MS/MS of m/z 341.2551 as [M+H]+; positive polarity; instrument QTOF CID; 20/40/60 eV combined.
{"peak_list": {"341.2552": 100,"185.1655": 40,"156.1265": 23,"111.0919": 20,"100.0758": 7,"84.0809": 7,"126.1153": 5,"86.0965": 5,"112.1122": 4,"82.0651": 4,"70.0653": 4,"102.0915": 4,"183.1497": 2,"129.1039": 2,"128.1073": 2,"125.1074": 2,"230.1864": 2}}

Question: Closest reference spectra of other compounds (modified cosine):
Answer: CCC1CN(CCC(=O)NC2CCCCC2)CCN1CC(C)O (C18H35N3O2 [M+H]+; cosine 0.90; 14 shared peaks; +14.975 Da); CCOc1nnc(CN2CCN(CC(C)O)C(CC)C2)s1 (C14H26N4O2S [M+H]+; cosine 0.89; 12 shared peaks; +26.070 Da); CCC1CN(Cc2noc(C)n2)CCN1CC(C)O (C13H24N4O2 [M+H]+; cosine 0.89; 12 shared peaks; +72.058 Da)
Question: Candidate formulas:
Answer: C10H32N10OS (-0.9 ppm), C17H32N4O3 (+1.1 ppm), C14H33FN4O4 (-2.2 ppm), C10H29FN10O2 (+5.7 ppm), C17H35ClF2N2 (+6.3 ppm); 13 CHNOPSFCl formulas within 10 ppm
Question: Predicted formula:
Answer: C17H32N4O3
Question: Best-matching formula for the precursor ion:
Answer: C17H33N4O3+
Question: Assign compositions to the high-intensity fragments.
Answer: 185.1655 C10H21N2O+, 156.1265 C8H16N2O+, 111.0919 C6H11N2+
Question: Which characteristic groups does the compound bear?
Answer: amide, lactam, alcohol, tertiary amine, piperazine
Question: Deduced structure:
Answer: CCC1CN(CC(=O)NC2CCCCNC2=O)CCN1CC(C)O
